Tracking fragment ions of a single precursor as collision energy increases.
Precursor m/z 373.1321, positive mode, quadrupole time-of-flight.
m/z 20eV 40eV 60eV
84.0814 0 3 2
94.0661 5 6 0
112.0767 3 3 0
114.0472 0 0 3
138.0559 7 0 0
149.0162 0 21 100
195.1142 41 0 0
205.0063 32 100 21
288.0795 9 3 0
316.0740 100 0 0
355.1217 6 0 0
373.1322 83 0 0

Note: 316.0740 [C17H15ClNO3+] is the top peak at low CE, replaced by 149.0162 [C9H6Cl+] once the energy is high.
1. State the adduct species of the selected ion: [M+H]+
2. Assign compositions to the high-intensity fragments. 316.0740 C17H15ClNO3+; 205.0063 C11H6ClO2+; 149.0162 C9H6Cl+
3. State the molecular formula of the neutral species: C20H21ClN2O3
4. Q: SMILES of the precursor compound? O=C(NC1CC1)C1CCCN(C(=O)c2ccc(-c3ccccc3Cl)o2)C1
